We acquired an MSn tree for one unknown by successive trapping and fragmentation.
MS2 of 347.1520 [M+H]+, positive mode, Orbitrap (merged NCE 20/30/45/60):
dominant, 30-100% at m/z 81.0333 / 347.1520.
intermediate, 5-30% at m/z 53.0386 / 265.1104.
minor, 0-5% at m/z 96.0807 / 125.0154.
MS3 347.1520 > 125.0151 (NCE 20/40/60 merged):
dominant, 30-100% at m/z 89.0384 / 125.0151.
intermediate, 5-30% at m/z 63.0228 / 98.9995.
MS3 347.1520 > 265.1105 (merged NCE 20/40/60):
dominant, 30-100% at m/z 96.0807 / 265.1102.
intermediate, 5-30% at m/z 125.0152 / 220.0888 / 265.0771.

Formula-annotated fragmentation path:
C19H24ClN2O2+ -(C12H18N2O2)-> C7H6Cl+
C19H24ClN2O2+ -(C5H6O)-> C14H18ClN2O+
formula: C19H23ClN2O2
smiles: O=C(Cc1ccc(Cl)cc1)NCC1CCN(Cc2ccco2)CC1
